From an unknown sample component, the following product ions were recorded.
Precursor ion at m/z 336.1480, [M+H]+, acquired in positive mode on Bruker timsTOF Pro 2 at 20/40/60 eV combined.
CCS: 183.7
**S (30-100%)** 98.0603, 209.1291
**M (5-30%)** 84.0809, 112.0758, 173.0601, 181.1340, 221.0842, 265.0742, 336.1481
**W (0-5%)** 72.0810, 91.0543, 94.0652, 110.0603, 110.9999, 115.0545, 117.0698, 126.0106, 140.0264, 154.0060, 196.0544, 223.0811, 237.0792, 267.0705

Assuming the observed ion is [M+H]+, M is 336.1480 - 1.0073 = 335.1407 Da.
Q: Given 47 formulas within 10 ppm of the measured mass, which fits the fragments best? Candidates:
C17H22ClN3O2 +2.0 ppm, 97%
C16H22N3O3P +2.5 ppm, 97%
C15H18FN5O3 +4.0 ppm, 97%
C9H19FN9O2P +7.1 ppm, 93%
Explained-intensity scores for C17H22ClN3O2 and C16H22N3O3P are indistinguishable; the molecular formula is C17H22ClN3O2 (+2.0 ppm, RDBE 8).
Major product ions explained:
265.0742 C13H14ClN2O2+, loss of pyrrolidine (C4H9N)
209.1291 C11H17N2O2+, loss of C6H6ClN
112.0758 C6H10NO+, loss of C11H13ClN2O
98.0603 C5H8NO+, loss of C12H15ClN2O
84.0809 C5H10N+, loss of C12H13ClN2O2; tetrahydropyridinium (piperidine type)
So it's c1cc(Cl)cc(NC(=O)C2CCCN(C(=O)N3CCCC3)C2)c1, which fits C17H22ClN3O2.
